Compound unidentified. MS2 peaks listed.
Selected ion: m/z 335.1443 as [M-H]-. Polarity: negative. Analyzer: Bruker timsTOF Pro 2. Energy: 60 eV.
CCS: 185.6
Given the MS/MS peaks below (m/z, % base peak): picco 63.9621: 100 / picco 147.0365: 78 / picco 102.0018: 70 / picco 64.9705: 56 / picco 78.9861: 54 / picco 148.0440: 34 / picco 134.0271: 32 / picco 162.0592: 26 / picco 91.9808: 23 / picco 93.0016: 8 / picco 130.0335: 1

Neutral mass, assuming [M-H]-: 335.1443 + 1.0073 = 336.1516 Da.
Elemental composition C17H24N2O3S (+2.4 ppm, RDBE 7), picked from 50 formulas within 10 ppm.
MS2 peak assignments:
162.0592 C6H12NO2S-, loss of C11H11NO
148.0440 C5H10NO2S-, loss of C12H13NO
147.0365 C5H9NO2S-, loss of C12H14NO
134.0271 C4H8NO2S-, loss of C13H15NO
102.0018 C3H4NOS-, loss of C14H19NO2
91.9808 CH2NO2S-, loss of C16H21NO
78.9861 CH3O2S-, loss of C16H20N2O
64.9705 HO2S-, loss of C17H22N2O
63.9621 O2S-, loss of C17H23N2O
Here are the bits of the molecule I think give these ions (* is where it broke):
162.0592 *CS(=O)(=O)NCC1CCC1
148.0440 *S(=O)(=O)NCC1CCC1
147.0365 *S(=O)(=O)NCC1CCC1
78.9861 *CS(*)(=O)=O
In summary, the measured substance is O=C(NCCS(=O)(=O)NCC1CCC1)C1CC1c1ccccc1, of composition C17H24N2O3S.
